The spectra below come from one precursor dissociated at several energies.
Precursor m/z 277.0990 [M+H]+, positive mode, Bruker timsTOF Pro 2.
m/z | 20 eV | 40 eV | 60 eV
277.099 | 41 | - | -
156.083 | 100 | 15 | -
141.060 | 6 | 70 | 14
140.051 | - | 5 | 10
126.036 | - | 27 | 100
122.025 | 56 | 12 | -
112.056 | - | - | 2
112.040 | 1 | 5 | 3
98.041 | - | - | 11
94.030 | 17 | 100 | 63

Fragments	156.083 C8H11FNO+; 141.060 C7H8FNO+; 140.051 C7H7FNO+
Formula	C14H13FN2O3
Smiles	COc1ccc(N(C)C(=O)c2ncccc2O)cc1F
Name	N-(3-fluoro-4-methoxyphenyl)-3-hydroxy-N-methylpyridine-2-carboxamide
